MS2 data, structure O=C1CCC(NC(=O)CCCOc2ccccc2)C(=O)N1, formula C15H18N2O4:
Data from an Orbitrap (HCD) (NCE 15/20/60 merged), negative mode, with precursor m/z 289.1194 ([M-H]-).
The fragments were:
S (> 30 %): 93.0340, 127.0507, 195.0768. M (5–30 %): 289.1190. W (≤ 5 %): 41.9981, 109.0766, 82.0293, 109.0402.
